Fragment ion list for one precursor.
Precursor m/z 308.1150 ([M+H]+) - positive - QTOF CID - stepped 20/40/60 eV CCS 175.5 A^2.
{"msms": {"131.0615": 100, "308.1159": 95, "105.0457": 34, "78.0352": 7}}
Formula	C16H13N5O2
Groups	nitrile, pyridine, imidazole, pyrimidine
Smiles	N#Cc1cn(C2CC2)c(=O)n(Cc2cn3ccccc3n2)c1=O
